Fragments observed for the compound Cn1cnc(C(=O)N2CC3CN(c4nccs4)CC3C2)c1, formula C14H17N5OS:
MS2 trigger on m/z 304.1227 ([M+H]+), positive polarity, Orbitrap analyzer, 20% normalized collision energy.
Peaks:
[304.1227 100] C14H18N5OS+ | [194.0743 2] C9H12N3S+ | [127.0497 13]
